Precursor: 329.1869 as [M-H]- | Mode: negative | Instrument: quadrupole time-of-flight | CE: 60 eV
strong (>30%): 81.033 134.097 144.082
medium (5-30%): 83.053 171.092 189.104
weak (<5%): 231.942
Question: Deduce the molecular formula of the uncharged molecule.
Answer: C19H26N2O3
Question: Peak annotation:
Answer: 189.104 C11H13N2O-, 171.092 C11H11N2-, 144.082 C10H10N-, 134.097 C9H12N-, 81.033 C5H5O-
Question: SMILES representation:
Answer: Cc1cc(C)c(N2CCC(NC(=O)C3(O)CCCC3)C2=O)c(C)c1
